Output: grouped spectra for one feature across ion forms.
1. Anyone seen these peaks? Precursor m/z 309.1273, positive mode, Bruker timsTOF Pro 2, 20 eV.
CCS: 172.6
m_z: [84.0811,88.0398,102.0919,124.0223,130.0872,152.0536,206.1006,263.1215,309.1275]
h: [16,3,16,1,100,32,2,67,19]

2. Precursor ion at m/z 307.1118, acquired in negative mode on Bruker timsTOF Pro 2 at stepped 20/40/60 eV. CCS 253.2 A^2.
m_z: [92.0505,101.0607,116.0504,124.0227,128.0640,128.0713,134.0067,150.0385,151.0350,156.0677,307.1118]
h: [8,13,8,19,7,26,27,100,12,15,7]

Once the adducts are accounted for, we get 308.1200 from 309.1273 as [M+H]+, 308.1191 from 307.1118 as [M-H]-.
1. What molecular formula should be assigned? C15H20N2O3S
2. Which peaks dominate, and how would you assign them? from the [M-H]- precursor, 156.0677 C7H10NO3-; 150.0385 C8H8NS-; 134.0067 C7H4NS-; 128.0713 C6H10NO2-; 124.0227 C6H6NS-
3. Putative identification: 2-{[2-(3,4-dihydro-2H-1,4-benzothiazin-4-yl)-2-oxoethyl]amino}pentanoic acid
4. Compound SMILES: CCCC(NCC(=O)N1CCSc2ccccc21)C(=O)O
